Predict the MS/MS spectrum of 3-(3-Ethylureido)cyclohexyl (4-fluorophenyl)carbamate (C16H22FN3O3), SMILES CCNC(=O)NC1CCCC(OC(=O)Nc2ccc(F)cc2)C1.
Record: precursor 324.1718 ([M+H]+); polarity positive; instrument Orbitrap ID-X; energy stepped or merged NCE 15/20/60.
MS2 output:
Peak: 46.0651 / 0.08
Peak: 56.0493 / 0.34
Peak: 79.0539 / 0.04
Peak: 81.0696 / 0.35
Peak: 89.0708 / 0.15
Peak: 98.0964 / 0.27
Peak: 110.0397 / 0.04
Peak: 138.0347 / 0.04
Peak: 142.0864 / 0.06
Peak: 156.0456 / 0.09
Peak: 169.1337 / 1.00
Peak: 253.1348 / 0.06
